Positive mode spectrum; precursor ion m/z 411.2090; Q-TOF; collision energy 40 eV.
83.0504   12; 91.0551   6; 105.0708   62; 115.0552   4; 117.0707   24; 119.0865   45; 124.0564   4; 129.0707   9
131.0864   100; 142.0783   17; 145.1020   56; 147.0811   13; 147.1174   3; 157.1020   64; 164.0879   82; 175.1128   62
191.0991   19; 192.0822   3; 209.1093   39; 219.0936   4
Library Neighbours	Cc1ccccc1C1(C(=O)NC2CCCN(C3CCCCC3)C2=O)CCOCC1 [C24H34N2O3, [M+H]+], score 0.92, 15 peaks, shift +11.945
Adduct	[M+H]+
Formula	C24H27FN2O3
Fragments	209.1093 C11H14FN2O+, 191.0991 C11H12FN2+, 164.0879 C10H11FN+, 124.0564 C7H7FN+, 83.0504 C5H7O+
Smiles	Cc1ccccc1C1(C(=O)NC2CCCN(c3ccccc3F)C2=O)CCOCC1
Name	N-[1-(2-fluorophenyl)-2-oxopiperidin-3-yl]-4-(2-methylphenyl)oxane-4-carboxamide
